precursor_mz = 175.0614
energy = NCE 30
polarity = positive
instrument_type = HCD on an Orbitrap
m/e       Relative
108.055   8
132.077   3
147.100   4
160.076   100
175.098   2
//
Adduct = [M+H-H2O]+
Candidate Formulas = C8H8N4O2 (-0.2 ppm), C8H16OS2 (+2.2 ppm)
Formula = C8H8N4O2
